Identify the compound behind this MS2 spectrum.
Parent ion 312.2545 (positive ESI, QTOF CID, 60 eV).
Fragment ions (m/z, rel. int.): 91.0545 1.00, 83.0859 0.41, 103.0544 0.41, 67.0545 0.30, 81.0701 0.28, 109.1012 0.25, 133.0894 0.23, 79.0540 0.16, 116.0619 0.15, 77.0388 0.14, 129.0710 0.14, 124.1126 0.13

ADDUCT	[M+H]+
FORMULA	C18H33NO3
SMILES	COCCC1CCCCN(C(=O)C(C)(C)C2CCOCC2)C1
